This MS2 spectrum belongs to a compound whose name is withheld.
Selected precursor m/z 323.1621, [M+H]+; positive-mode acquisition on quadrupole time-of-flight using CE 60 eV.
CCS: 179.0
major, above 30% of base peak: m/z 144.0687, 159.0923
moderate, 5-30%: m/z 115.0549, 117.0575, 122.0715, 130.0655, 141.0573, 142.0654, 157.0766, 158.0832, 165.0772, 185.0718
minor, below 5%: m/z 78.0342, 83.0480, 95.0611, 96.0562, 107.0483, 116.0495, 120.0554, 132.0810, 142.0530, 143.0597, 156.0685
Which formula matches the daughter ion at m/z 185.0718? C11H9N2O+
Neutral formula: C17H18N6O
Rings/DBs: 12
Annotated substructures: urea; benzene ring; pyridine
Canonical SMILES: Cc1cc(NC(=O)NC2CCc3ncnn3C2)c2ncccc2c1
